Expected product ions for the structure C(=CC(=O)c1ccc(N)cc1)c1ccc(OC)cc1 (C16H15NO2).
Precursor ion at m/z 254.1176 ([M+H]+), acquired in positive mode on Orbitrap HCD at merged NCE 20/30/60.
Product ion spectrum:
      M/Z        RA     label
-----------------------------
   79.054         7     C6H7+
   92.049        17    C6H6N+
  103.054         7     C8H7+
  118.041        12    C8H6O+
  120.044        57   C7H6NO+
  133.065        38    C9H9O+
  161.060        62  C10H9O2+
  254.117       100 C16H16NO2+
